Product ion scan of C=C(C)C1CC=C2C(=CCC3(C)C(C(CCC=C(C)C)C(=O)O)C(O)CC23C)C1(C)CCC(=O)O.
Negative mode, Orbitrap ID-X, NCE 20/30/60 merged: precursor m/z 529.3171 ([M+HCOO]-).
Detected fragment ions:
BIG PEAKS [>30%] | 409.2746,483.3114
MID-SIZE PEAKS [5-30%] | 59.0131,71.0131,179.0553,211.1477
SMALL PEAKS [<5%] | 73.0287,89.0237,221.0655
